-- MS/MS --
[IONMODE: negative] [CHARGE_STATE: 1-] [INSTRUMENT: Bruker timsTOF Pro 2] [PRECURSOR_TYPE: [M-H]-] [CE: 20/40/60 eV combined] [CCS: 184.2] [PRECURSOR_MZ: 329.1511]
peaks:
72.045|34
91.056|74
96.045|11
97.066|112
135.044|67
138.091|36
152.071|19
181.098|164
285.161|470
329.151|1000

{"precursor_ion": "C18H21N2O4-", "formula": "C18H22N2O4", "groups": "carboxylic acid, amide, benzene ring", "smiles": "Cc1noc(C)c1CC(C)C(=O)NCCc1ccc(C(=O)O)cc1", "name": "4-(2-{2-[(3,5-dimethyl-1,2-oxazol-4-yl)methyl]propanamido}ethyl)benzoic acid"}
